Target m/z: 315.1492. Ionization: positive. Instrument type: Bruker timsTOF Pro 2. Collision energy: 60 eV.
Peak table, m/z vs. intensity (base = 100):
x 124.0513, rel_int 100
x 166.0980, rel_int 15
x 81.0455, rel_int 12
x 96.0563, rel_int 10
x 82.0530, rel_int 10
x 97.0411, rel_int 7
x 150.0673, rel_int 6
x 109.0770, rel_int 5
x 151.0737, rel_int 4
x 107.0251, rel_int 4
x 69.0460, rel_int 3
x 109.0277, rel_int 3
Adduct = [M+H]+
Formula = C13H22N4O3S
Smiles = CC(C)c1nn(C)cc1NC(=O)NC1(C)CCS(=O)(=O)C1
